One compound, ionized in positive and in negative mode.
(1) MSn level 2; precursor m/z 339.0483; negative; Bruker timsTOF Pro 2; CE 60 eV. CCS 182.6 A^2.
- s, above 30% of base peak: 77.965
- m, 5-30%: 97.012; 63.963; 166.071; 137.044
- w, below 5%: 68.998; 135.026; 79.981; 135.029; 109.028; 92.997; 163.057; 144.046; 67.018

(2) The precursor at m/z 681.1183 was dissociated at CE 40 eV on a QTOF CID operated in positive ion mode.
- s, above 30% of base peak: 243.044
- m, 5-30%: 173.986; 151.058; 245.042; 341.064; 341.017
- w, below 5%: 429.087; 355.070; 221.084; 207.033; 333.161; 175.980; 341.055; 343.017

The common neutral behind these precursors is 340.0556 from 339.0483 as [M-H]-; 340.0555 from 681.1183 as [2M+H]+.
{"formula": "C14H16N2O4S2", "fragments": "from the [2M+H]+ precursor, 243.044 C9H11N2O4S+, 173.986 C5H4NO4S+, 151.058 C9H11S+", "name": "4-[2-(5-methylthiophen-2-yl)pyrrolidine-1-carbonyl]furan-2-sulfonamide", "smiles": "NS(=O)(=O)c1cc(C(=O)N2CCCC2c2ccc(C)s2)co1"}
